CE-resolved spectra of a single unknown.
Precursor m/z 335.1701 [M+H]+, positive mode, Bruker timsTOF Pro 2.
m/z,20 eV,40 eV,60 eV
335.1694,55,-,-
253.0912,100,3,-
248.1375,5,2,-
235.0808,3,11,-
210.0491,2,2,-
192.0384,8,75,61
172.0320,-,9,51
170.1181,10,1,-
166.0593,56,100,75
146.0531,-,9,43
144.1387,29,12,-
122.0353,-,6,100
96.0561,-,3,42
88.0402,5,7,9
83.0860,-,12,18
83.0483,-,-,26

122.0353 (C5H4N3O+) becomes the base peak at high energy, while 253.0912 (C8H12F3N4O2+) holds that role at low energy.
Give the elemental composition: C14H21F3N4O2. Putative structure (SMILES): O=C(Nc1ccn(CC(F)(F)F)n1)N(CCO)C1CCCCC1.
